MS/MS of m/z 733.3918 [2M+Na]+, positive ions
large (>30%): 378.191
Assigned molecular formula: C19H25N5O2
For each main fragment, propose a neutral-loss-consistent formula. 378.191 C19H25N5NaO2+
IHD? 10
MS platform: Bruker timsTOF Pro 2
Which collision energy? stepped 20/40/60 eV
CCS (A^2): 272.6
